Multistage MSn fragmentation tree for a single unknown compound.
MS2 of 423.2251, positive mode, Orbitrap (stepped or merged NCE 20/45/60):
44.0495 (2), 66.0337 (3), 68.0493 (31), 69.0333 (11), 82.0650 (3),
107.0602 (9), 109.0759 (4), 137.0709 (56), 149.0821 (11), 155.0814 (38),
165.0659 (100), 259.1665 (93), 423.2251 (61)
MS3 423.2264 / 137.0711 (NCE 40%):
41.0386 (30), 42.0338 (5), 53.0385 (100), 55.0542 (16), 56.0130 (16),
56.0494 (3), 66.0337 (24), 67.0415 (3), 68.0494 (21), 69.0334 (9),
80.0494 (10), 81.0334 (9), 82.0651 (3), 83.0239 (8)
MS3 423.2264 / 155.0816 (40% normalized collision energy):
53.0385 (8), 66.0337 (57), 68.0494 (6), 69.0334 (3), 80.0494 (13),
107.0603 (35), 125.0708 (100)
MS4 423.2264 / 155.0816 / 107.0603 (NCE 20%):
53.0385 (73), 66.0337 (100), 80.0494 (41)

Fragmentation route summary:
C21H27N8O2+, minus C14H18N6O gives C7H9N2O+
adduct: [M+H]+
formula: C21H26N8O2
smiles: N1(c2ccc3nnc(CC)n3n2)CC2CN(C(=O)Cn3cnc(C)c(C)c3=O)CC2C1
